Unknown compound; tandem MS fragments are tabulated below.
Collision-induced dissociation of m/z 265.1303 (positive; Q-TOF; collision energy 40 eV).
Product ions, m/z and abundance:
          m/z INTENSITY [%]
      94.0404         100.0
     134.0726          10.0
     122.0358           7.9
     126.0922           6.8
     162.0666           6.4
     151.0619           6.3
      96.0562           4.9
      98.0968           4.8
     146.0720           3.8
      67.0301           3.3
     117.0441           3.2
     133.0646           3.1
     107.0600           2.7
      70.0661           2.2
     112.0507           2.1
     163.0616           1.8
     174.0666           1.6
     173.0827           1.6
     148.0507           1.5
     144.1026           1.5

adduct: [M+H]+
precursor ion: C12H17N4O3+
formula: C12H16N4O3
rdbe: 7
smiles: CC(CN(C(=O)c1nccnc1N)C1CC1)C(=O)O
